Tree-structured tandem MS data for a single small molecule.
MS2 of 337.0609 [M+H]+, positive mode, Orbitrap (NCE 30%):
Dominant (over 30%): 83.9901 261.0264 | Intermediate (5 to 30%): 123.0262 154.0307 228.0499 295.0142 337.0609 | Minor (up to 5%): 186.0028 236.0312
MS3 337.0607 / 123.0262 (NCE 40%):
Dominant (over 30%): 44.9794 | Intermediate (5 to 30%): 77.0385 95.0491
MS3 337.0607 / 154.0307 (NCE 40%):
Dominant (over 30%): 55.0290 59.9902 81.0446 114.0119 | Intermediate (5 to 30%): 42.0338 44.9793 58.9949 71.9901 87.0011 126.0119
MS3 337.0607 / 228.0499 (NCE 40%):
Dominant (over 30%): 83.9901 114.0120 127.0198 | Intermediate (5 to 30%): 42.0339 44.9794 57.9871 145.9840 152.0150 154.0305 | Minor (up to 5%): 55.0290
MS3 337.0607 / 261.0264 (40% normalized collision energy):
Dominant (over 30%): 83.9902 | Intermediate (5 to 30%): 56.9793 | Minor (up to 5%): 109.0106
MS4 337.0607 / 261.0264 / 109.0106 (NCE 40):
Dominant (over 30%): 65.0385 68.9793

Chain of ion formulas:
C14H17N4S3+, minus C7H10N4S2 gives C7H7S+
C14H17N4S3+, minus C9H11S2 gives C5H6N4S+
C14H17N4S3+, minus C6H5S gives C8H12N4S2+
C14H17N4S3+, minus C3H8S gives C11H9N4S2+, minus C5H4N4S gives C6H5S+
Formula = C14H16N4S3
Smiles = CC(C)SCc1nnc2sc(CSc3ccccc3)nn12
